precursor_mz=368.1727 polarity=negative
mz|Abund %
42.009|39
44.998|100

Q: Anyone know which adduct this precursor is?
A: [M+HCOO]-
Q: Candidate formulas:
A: C14H26FNO6 (+0.3 ppm), C18H21N5O (-0.4 ppm), C18H29NS2 (+1.1 ppm), C17H25NO5 (+3.8 ppm); 11 CHNOPSFCl formulas within 5 ppm
Q: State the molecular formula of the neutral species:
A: C18H21N5O
Q: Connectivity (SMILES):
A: CCn1nnnc1NCc1cccc(OCc2ccc(C)cc2)c1
Q: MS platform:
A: Orbitrap ID-X
Q: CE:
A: NCE 60%
